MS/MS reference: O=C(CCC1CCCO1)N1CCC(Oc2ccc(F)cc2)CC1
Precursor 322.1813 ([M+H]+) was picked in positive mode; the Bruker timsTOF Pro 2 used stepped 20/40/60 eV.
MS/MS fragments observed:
79.055=5
81.071=10
84.082=17
85.029=13
95.030=4
109.066=3
125.040=5
127.076=40
151.056=4
194.062=4
196.114=25
322.183=100
